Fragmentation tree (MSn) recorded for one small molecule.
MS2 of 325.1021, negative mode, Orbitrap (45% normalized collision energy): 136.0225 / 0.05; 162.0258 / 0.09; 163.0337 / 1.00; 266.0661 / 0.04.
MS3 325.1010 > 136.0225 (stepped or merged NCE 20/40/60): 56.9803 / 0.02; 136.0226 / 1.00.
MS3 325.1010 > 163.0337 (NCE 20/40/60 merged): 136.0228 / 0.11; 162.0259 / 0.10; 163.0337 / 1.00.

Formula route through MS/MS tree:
C18H17N2O2S- -(C11H11NO2)-> C7H6NS-
C18H17N2O2S- -(C10H10O2)-> C8H7N2S-
Which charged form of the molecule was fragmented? [M-H]-. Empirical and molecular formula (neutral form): C18H18N2O2S. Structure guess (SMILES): C(=O)(CCc1ccc(OC)cc1)Nc1nc2ccc(C)cc2s1.
